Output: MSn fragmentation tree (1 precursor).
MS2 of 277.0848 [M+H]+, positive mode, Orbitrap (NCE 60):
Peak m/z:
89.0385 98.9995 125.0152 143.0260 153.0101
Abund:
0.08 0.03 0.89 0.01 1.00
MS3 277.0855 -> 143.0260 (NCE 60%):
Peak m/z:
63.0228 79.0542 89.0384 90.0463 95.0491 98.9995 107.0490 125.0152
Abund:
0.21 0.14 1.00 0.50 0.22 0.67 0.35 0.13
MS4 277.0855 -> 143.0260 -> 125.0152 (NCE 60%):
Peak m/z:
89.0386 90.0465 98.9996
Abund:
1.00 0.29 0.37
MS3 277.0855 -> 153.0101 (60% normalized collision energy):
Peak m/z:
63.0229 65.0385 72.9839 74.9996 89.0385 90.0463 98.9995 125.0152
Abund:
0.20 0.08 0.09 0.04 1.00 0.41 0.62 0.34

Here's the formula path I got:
C13H14ClN4O+ -(C5H8N4)-> C8H6ClO+
1. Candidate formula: C13H13ClN4O
2. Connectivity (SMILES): Cc1cccc(C(=O)N2CCn3cnnc3C2)c1Cl
